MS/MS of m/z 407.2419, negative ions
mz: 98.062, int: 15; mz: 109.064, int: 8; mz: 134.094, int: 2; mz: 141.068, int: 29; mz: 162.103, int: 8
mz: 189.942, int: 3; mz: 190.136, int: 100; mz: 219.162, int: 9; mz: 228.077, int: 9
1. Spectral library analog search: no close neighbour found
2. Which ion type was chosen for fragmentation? [M+HCOO]-
3. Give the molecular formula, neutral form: C18H30N6O2
4. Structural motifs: amide; urea; piperidine
5. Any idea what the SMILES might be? CCCC(NC(N)=O)C(=O)N1CCCC(c2nnc3n2CCCCC3)C1
6. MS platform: Bruker timsTOF Pro 2
7. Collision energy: 60 eV
8. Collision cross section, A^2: 199.4
